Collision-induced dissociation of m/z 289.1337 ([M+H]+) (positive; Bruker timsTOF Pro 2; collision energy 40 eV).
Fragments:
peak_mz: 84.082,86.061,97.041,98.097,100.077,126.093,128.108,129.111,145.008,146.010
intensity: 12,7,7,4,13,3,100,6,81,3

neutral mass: 288.1256
precursor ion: C11H21N4O3S+
fragments: 145.008 C4H5N2O2S+, 128.108 C7H14NO+, 100.077 C5H10NO+
diagnostic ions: 100.077 = methylene-morpholinium
formula: C11H20N4O3S
groups: tertiary amine; sulfonamide; morpholine; pyrazole
smiles: CC(CN1CCOCC1)NS(=O)(=O)c1cnn(C)c1
